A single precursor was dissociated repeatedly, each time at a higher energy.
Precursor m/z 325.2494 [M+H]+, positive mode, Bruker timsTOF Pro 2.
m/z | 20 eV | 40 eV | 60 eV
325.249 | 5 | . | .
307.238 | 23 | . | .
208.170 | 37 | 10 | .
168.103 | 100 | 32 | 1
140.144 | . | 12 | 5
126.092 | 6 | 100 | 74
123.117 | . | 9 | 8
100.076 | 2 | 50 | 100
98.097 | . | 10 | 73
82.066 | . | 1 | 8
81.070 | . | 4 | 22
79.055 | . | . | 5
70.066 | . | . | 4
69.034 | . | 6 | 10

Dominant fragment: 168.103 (C9H14NO2+) at low energy, 100.076 (C5H10NO+) at high energy.
Dominant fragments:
307.238 C18H31N2O2+; 208.170 C13H22NO+; 168.103 C9H14NO2+; 140.144 C9H18N+; 126.092 C7H12NO+; 100.076 C5H10NO+; 98.097 C6H12N+; 81.070 C6H9+
Write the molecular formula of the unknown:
C18H32N2O3
Elucidated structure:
CC(CC(=O)NCC1(O)CCCC(C)(C)C1)N1CCCCC1=O
